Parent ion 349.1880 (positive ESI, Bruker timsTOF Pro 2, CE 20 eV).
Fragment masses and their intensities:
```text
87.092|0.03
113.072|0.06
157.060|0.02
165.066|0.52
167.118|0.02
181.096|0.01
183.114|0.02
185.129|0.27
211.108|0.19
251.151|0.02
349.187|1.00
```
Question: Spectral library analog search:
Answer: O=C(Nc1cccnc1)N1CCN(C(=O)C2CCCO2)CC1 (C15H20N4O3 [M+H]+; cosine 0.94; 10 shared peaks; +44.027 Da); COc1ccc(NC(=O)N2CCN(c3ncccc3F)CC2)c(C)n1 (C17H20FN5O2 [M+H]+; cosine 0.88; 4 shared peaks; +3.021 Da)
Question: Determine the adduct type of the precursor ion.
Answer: [M+H]+
Question: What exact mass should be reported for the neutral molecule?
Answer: 348.1798
Question: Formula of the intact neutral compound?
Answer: C17H24N4O4
Question: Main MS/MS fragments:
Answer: 211.108 C10H15N2O3+; 185.129 C9H17N2O2+; 165.066 C8H9N2O2+
Question: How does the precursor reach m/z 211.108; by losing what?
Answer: C7H10N2O
Question: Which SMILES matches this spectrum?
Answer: COc1ccc(NC(=O)N2CCN(C(=O)C3CCCO3)CC2)c(C)n1
